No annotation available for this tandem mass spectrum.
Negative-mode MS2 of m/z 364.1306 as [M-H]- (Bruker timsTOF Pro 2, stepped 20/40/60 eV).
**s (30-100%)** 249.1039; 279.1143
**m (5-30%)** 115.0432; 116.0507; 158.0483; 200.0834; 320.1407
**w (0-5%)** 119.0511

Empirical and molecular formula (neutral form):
C20H19N3O4
Inferred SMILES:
COc1ccc(CNC(=O)c2ccc(-n3nccc3C)cc2)cc1C(=O)O
